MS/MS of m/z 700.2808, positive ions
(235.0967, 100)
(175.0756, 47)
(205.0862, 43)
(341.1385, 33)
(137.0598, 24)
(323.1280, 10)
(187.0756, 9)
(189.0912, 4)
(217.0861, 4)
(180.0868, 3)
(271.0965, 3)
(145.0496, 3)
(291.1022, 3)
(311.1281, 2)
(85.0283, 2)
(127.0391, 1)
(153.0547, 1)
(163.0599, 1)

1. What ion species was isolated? [M+NH4]+
2. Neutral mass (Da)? 682.2473
3. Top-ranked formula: C32H42O16
4. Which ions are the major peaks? 341.1385 C20H21O5+; 235.0967 C13H15O4+; 205.0862 C12H13O3+; 175.0756 C11H11O2+; 137.0598 C8H9O2+
5. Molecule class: Lignans, neolignans and related compounds > Lignan glycosides
6. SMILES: COc1cc(C2OCC3C(c4ccc(OC5OC(CO)C(O)C(O)C5O)c(OC)c4)OCC23)ccc1OC1OC(CO)C(O)C(O)C1O
7. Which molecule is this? Pinoresinol diglucoside
8. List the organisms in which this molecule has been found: Eucommia ulmoides, Sedum sarmentosum, Eleutherococcus senticosus
9. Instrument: Orbitrap ID-X
10. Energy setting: NCE 20%
